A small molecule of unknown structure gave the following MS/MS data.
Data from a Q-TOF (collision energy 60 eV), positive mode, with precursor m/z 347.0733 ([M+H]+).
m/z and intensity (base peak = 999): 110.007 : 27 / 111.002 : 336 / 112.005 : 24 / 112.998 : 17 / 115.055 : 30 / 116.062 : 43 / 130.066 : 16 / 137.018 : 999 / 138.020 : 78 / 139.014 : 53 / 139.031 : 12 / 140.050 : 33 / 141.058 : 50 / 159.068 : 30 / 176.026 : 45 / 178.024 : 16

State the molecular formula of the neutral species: C16H15ClN4OS. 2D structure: c1(Cl)ccc2c(c1)CN(C(=O)NCc1cn3ccsc3n1)CC2. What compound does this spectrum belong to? 7-chloro-N-({imidazo[2,1-b][1,3]thiazol-6-yl}methyl)-1,2,3,4-tetrahydroisoquinoline-2-carboxamide.
